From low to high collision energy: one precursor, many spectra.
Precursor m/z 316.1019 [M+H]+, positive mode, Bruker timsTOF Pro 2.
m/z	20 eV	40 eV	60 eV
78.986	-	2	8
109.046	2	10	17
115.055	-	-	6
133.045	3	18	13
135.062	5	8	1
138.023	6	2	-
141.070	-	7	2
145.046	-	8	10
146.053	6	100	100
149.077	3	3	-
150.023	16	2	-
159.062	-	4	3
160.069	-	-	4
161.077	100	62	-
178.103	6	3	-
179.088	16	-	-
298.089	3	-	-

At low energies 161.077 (C11H10F+) dominates the spectrum; 146.053 (C10H7F+) does so at high energies.
{"formula": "C14H18FNO4S", "smiles": "CS(=O)(=O)CC(=O)NCC1CCOC1c1ccc(F)cc1"}
